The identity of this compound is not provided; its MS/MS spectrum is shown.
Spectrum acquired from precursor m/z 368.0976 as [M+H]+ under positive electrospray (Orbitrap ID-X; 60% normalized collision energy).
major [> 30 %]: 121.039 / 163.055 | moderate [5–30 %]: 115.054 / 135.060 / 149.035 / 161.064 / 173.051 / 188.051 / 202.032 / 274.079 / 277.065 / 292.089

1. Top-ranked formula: C18H14FN5OS
2. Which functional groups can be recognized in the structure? amide; nitrile; thioether; benzene ring; pyridine; aryl fluoride
3. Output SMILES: CC1(c2cc(NC(=O)c3ccc(C#N)cn3)ccc2F)C=CSC(N)=N1
4. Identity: Atabecestat
